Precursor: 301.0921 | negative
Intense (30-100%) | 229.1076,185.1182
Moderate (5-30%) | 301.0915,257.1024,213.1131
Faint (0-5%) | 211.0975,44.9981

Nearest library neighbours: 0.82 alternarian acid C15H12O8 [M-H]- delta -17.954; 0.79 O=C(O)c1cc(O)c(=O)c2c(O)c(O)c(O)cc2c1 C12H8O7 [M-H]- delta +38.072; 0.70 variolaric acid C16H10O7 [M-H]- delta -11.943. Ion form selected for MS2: [M-H]-. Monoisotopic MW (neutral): 302.1002. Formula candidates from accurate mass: C11H20F2O5S (-1.9 ppm), C15H15FN4S (-2.5 ppm), C17H16ClFN2 (+2.6 ppm), C13H18O8 (-2.6 ppm); 24 CHNOPSFCl formulas within 5 ppm. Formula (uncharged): C13H18O8. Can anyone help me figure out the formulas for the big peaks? 257.1024 C12H17O6-; 229.1076 C11H17O5-; 185.1182 C10H17O3-. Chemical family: Tetracarboxylic acids and derivatives. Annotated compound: 2-methylidene-3-(6-oxalooxyhexyl)butanedioic acid. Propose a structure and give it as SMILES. C(CCCCOC(=O)C(=O)O)CC(C(=C)C(=O)O)C(=O)O. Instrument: Orbitrap ID-X. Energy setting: NCE 15.
